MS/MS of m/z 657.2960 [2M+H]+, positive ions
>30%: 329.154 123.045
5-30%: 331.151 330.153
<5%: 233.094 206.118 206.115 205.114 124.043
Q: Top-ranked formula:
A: C15H24N2O4S
Q: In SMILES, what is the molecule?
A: CCCS(=O)(=O)NC1CCN(C(=O)c2ccoc2CC)CC1
Q: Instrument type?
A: Bruker timsTOF Pro 2
Q: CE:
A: 40 eV
Q: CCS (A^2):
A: 242.3
